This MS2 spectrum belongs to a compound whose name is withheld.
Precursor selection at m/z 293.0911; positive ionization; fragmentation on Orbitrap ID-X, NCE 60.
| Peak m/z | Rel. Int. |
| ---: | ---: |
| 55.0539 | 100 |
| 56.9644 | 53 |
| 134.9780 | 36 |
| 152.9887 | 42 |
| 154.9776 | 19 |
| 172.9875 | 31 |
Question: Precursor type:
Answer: [M+Na]+
Question: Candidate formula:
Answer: C13H19O4P
Question: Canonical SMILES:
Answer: CCOP(=O)(OCC)C(C)C(=O)c1ccccc1
